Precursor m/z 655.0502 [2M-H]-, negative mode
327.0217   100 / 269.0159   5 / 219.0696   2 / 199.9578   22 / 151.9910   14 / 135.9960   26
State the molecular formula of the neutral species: C13H13ClN2O4S
Proposed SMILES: N#Cc1cc(Cl)ccc1S(=O)(=O)N(CC(=O)O)C1CCC1
Can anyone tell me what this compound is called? 2-(N-cyclobutyl-4-chloro-2-cyanobenzenesulfonamido)acetic acid
Instrument: Bruker timsTOF Pro 2
CE: 20/40/60 eV combined
CCS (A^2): 231.1
